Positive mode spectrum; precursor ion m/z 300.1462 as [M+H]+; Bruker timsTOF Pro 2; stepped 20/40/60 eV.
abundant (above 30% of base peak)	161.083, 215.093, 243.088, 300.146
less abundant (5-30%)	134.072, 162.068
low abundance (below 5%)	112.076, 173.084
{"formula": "C15H17N5O2", "smiles": "n1c[nH]c(-c2ccc(NC(=O)C3CC(=O)N(CC)C3)cc2)n1"}
